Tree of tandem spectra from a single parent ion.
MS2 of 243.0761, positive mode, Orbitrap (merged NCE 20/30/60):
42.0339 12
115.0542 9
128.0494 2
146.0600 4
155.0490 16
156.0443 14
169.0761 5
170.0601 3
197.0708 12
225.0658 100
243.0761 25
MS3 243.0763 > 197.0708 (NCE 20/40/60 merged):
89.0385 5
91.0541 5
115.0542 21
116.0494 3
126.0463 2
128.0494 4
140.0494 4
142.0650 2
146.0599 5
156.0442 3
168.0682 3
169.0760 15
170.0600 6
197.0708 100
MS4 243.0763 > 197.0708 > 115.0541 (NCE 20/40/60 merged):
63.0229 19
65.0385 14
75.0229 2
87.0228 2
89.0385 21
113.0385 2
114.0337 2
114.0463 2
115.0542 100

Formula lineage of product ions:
C13H11N2O3+ -(CH2O2)-> C12H9N2O+
1. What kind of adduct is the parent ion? [M+H]+
2. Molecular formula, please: C13H10N2O3
3. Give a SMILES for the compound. Cn1cc(C(=O)O)c(-c2coc3ccccc23)n1
